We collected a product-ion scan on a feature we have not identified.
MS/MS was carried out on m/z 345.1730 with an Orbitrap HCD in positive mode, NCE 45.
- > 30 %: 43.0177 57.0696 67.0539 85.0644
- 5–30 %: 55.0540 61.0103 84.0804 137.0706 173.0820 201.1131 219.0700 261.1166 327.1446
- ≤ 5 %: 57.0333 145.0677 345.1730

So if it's [M+H]+, the molecule itself is 345.1730 - 1.0073 = 344.1657 Da.
Elemental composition C18H24N4OS (-3.9 ppm, RDBE 9), picked from 27 formulas within 5 ppm.
Given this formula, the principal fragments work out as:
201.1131 C11H13N4+, loss of C7H12OS
85.0644 C5H9O+, loss of C13H16N4S
67.0539 C5H7+, loss of C13H18N4OS
57.0696 C4H9+, loss of C14H16N4OS; butyl cation
43.0177 C2H3O+, loss of C16H22N4S
Identity: 2-methyl-4-{4-[(oxolan-2-yl)methyl]-5-phenyl-4H-1,2,4-triazol-3-yl}thiomorpholine, C18H24N4OS, structure CC1CN(c2nnc(-c3ccccc3)n2CC2CCCO2)CCS1.
